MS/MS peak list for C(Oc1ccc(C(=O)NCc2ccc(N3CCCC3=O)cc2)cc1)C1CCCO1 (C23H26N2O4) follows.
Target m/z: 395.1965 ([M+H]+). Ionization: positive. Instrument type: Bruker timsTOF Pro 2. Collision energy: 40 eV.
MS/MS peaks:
106.066 6 C7H8N+
121.029 2 C7H5O2+
131.086 4 C10H11+
162.092 10 C10H12NO+
174.092 100 C11H12NO+
CCS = 211.4
